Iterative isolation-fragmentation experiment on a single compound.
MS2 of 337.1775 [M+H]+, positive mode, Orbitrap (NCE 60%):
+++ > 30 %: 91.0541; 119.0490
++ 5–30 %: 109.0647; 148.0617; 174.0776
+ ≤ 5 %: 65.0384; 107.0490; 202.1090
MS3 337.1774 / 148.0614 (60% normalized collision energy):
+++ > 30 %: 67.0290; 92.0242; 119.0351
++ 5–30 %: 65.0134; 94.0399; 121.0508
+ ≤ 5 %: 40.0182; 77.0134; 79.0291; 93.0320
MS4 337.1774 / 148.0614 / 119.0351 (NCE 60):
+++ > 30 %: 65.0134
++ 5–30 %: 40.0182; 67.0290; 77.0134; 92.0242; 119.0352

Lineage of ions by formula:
C18H21N6O+, minus C12H15NO gives C6H6N5+, minus CH3N gives C5H3N4+
1. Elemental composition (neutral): C18H20N6O
2. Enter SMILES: Cc1ccccc1C(=O)NC1CCN(c2ncnc3nc[nH]c23)CC1
